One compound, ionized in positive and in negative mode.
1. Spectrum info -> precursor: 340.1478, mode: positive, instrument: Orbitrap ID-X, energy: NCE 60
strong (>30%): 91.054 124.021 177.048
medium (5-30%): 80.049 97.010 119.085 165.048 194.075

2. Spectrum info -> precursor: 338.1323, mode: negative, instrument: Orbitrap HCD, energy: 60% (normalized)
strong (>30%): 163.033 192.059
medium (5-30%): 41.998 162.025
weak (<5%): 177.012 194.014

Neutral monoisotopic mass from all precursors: 339.1405 from 340.1478 as [M+H]+; 339.1396 from 338.1323 as [M-H]-.
1. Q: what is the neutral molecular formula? C19H21N3OS
2. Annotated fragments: from the [M-H]- precursor, 192.059 C9H10N3S-, 163.033 C8H7N2S-, 162.025 C8H6N2S-, 41.998 CNO-
3. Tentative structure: CCC(C(=O)NCCc1ncc(-c2cccs2)[nH]1)c1ccccc1
